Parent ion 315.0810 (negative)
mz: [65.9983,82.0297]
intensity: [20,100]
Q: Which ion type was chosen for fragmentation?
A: [M-H]-
Q: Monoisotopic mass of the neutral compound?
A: 316.0882
Q: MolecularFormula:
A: C16H16N2O3S
Q: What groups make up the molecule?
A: amide, furan, thiophene
Q: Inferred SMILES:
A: Cc1oncc1C(=O)N(CCc1cccs1)Cc1ccoc1
Q: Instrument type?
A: Orbitrap ID-X
Q: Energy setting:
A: NCE 45
